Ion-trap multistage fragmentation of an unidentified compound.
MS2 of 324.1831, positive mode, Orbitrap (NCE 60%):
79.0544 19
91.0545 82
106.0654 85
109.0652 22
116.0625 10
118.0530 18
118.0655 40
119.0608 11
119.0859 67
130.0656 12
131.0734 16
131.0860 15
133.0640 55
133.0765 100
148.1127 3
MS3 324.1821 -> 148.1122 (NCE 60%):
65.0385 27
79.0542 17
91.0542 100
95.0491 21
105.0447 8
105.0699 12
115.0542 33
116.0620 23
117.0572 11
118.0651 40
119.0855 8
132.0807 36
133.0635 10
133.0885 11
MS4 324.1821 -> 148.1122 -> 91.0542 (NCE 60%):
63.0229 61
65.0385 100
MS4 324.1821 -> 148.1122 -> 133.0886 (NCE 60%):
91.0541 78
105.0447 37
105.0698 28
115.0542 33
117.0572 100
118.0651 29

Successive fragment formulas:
C18H22N5O+ -(C8H8N4O)-> C10H14N+ -(C3H7N)-> C7H7+
C18H22N5O+ -(C8H8N4O)-> C10H14N+ -(CH3)-> C9H11N+
Adduct: [M+H]+
Formula: C18H21N5O
Smiles: Cc1ccc(-n2nnnc2NCC(O)c2cc(C)cc(C)c2)cc1
